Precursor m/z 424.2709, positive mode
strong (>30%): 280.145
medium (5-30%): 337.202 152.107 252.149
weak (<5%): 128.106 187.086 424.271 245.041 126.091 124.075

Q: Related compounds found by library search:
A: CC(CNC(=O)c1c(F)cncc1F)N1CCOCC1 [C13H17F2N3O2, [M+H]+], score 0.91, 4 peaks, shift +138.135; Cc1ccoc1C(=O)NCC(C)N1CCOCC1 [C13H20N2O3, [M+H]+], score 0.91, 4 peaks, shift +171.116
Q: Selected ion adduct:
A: [M+H]+
Q: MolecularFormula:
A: C24H33N5O2
Q: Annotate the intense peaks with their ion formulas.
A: 337.202 C20H25N4O+; 280.145 C17H18N3O+; 252.149 C16H18N3+; 152.107 C9H14NO+
Q: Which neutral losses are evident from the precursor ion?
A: C4H9NO (morpholine) to 337.202
Q: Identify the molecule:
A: 1-[6-(4-METHYLPHENYL)PYRIDAZIN-3-YL]-N-[3-(MORPHOLIN-4-YL)PROPYL]PIPERIDINE-3-CARBOXAMIDE
Q: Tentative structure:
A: Cc1ccc(-c2ccc(N3CCCC(C(=O)NCCCN4CCOCC4)C3)nn2)cc1
Q: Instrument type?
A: Orbitrap ID-X
Q: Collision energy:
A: NCE 45%
